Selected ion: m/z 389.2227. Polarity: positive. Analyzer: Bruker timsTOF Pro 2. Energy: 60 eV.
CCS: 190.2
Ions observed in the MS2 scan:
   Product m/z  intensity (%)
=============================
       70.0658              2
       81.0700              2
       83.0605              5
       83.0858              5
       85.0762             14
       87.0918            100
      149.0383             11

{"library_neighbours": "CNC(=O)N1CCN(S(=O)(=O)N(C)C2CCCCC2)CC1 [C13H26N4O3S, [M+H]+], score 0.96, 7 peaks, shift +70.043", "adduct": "[M+H]+", "formula": "C17H32N4O4S", "smiles": "CN(C1CCCCC1)S(=O)(=O)N1CCN(C(=O)NC2CCOCC2)CC1"}
